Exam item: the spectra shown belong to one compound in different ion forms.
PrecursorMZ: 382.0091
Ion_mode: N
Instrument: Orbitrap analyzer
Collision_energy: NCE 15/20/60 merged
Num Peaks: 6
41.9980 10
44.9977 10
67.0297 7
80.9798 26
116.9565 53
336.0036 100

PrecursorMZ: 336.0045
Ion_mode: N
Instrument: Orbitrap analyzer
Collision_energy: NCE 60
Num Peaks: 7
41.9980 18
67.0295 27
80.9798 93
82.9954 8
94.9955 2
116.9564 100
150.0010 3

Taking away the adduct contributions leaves 337.0109 from 382.0091 as [M+HCOO]-; 337.0118 from 336.0045 as [M-H]-.
Q: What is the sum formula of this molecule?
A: C14H12ClN3OS2
Q: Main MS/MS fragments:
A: from the [M-H]- precursor, 82.9954 C4H3S-, 80.9798 C4HS-, 67.0295 C3H3N2-, 41.9980 CNO-
Q: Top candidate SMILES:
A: O=C(NCC(c1cccs1)n1cccn1)c1ccc(Cl)s1
